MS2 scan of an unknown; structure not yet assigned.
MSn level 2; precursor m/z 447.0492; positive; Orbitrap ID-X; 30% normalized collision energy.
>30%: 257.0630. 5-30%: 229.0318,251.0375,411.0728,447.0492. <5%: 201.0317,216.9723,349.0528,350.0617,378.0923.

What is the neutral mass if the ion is [M+H]+? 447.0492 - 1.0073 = 446.0419 Da.
Within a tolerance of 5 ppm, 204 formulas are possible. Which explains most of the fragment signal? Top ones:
C14H18Cl2F6N2OS -0.4 ppm, 100%
C11H15ClF3N8O2PS +0.5 ppm, 100%
C22H19ClO4S2 +1.3 ppm, 100%
Candidate C22H19ClO4S2 preferred (+1.3 ppm, RDBE 13); candidates such as C14H18Cl2F6N2OS achieve the same coverage only with more heteroatom kinds.
Peak-by-peak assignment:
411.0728 C22H19O4S2+, loss of hydrogen chloride (ClH)
257.0630 C15H13O2S+, loss of C7H7ClO2S
229.0318 C13H9O2S+, loss of C9H11ClO2S
So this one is Benzobicyclon, C22H19ClO4S2, with SMILES CS(=O)(=O)c1ccc(C(=O)C2=C(Sc3ccccc3)C3CCC(C3)C2=O)c(Cl)c1.
Be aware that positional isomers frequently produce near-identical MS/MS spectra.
